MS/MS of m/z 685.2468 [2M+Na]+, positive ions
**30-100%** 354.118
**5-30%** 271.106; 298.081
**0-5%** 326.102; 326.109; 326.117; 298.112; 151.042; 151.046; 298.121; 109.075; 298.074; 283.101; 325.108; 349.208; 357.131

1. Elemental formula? C15H17N5O4
2. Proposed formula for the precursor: C30H34N10NaO8+
3. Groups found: amide; benzene ring
4. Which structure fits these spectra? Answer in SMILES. c1(-n2cc(C(=O)NCCNC(C)=O)nn2)ccc2c(c1)OCCO2
5. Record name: N-(2-{[1-(2,3-dihydro-1,4-benzodioxin-6-yl)-1H-1,2,3-triazol-4-yl]formamido}ethyl)acetamide
6. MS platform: Bruker timsTOF Pro 2
7. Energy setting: 60 eV
8. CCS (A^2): 257.2
